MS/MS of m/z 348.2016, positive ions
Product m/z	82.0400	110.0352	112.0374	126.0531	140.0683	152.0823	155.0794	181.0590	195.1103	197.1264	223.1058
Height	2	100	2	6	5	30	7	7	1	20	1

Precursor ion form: [M+H]+. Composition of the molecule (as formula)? C15H24F3N5O. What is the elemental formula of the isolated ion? C15H25F3N5O+. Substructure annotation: tertiary amine, urea, pyrazole, trifluoromethyl. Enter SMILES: CC1CN(CC(F)(F)F)CCN(C(=O)Nc2cnn(C(C)C)c2)C1. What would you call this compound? 6-methyl-N-[1-(propan-2-yl)-1H-pyrazol-4-yl]-4-(2,2,2-trifluoroethyl)-1,4-diazepane-1-carboxamide. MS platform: Bruker timsTOF Pro 2. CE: 40 eV. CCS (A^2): 179.4.
